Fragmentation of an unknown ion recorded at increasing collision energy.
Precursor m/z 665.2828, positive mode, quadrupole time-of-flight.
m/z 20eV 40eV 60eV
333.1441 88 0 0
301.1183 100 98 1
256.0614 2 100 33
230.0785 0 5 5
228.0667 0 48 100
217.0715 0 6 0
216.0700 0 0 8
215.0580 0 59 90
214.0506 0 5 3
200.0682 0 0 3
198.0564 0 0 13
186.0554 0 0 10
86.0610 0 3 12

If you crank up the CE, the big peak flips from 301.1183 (C16H17N2O4+) to 228.0667 (C13H10NO3+).
ADDUCT: [2M+H]+
FRAGMENTS: 333.1441 C17H21N2O5+, 301.1183 C16H17N2O4+, 256.0614 C14H10NO4+, 228.0667 C13H10NO3+, 198.0564 C12H8NO2+, 86.0610 C4H8NO+
FORMULA: C17H20N2O5
SMILES: CCNC(=O)COc1cccc(NC(=O)c2ccc(COC)o2)c1
